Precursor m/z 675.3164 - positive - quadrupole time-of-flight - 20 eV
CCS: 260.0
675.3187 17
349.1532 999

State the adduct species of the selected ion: [2M+Na]+. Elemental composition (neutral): C19H22N2O3. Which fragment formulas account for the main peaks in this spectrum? 349.1532 C19H22N2NaO3+.
